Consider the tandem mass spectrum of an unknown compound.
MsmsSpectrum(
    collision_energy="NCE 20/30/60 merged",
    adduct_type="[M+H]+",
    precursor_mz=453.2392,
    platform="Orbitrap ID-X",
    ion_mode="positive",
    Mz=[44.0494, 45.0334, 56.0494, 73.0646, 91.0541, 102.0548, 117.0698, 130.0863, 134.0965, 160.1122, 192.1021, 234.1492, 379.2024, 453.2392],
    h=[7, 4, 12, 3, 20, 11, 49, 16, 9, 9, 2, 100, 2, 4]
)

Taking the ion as [M+H]+, the neutral mass is 453.2392 - 1.0073 = 452.2319 Da.
67 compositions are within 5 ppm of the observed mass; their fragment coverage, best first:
C19H32N8O3S +0.3 ppm, 100%
C21H35F3N2O3S -0.3 ppm, 100%
C17H34FN6O5P +1.5 ppm, 100%
C26H32N2O5 +1.8 ppm, 100%
C16H30F2N8O5 +2.7 ppm, 100%
Tied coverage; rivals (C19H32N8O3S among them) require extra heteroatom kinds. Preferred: C26H32N2O5, +1.8 ppm, RDBE 12.
Can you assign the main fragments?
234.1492 C14H20NO2+, loss of C12H13NO3
130.0863 C6H12NO2+, loss of C20H21NO3
117.0698 C9H9+, loss of C17H24N2O5
91.0541 C7H7+, loss of C19H26N2O5; benzyl/tropylium
56.0494 C3H6N+, loss of C23H27NO5
Portions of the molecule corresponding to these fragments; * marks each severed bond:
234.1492 *C(C)NC(CCc1ccccc1)C(=O)OCC
117.0698 *C1Cc2ccccc2C1
91.0541 *Cc1ccccc1
The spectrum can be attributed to Delapril, C26H32N2O5, CCOC(=O)C(CCc1ccccc1)NC(C)C(=O)N(CC(=O)O)C1Cc2ccccc2C1.
